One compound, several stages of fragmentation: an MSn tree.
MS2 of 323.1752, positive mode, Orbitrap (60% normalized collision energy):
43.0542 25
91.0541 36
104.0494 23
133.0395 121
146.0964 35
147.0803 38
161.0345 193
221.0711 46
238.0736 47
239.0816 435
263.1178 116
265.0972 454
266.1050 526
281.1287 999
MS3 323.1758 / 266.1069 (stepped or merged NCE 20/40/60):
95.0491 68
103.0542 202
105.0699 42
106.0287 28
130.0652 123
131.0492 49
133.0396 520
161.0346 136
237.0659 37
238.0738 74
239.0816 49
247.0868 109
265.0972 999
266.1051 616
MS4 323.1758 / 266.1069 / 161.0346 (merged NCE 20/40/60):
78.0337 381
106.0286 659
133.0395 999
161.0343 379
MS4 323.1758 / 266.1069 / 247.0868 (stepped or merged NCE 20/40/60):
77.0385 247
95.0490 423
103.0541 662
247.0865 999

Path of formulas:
C20H23N2O2+, minus C4H9 gives C16H14N2O2+, minus C8H9 gives C8H5N2O2+
C20H23N2O2+, minus C4H9 gives C16H14N2O2+, minus H3O gives C16H11N2O+
Question: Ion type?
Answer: [M+H]+
Question: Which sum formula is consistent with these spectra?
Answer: C20H22N2O2
Question: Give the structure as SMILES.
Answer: CC(C)c1ccc(-c2nc(=O)n(C(C)C)c3ccc(O)cc23)cc1
